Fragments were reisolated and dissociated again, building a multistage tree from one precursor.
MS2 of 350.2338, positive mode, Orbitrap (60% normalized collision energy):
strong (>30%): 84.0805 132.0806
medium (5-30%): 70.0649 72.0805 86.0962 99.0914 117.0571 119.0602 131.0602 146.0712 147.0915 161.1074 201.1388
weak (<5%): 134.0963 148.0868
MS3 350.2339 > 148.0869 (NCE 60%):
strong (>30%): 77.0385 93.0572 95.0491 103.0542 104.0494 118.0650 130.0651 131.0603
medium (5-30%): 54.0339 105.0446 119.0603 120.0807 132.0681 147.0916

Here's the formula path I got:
C21H28N5+ -(C13H18N2)-> C8H10N3+
1. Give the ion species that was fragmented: [M+H]+
2. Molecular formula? C21H27N5
3. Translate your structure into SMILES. NCCCCN(Cc1nc2ccccc2[nH]1)C1CCCc2cccnc21
